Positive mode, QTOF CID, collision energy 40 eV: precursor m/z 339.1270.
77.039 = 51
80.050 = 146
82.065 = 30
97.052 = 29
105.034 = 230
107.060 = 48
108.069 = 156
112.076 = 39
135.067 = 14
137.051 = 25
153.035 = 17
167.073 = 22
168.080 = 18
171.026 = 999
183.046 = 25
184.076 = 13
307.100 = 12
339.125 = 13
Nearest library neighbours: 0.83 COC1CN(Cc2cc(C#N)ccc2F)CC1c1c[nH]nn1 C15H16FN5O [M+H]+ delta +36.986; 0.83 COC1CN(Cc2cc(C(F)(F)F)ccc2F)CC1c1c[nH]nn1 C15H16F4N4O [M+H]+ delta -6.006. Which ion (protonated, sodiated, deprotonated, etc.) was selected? [M+H]+. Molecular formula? C15H16F2N4O3. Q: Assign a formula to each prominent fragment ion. 171.026 C8H5F2O2+; 112.076 C6H10NO+; 108.069 C6H8N2+; 107.060 C6H7N2+; 105.034 C7H5O+; 80.050 C5H6N+; 77.039 C6H5+. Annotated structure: COC1CN(Cc2cccc3c2OC(F)(F)O3)CC1c1c[nH]nn1.
